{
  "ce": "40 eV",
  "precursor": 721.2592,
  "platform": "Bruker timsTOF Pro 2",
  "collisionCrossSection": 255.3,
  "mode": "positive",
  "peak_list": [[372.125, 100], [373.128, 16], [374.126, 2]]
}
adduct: [2M+Na]+
formula: C18H23NO4S
fragments: 372.125 C18H23NNaO4S+
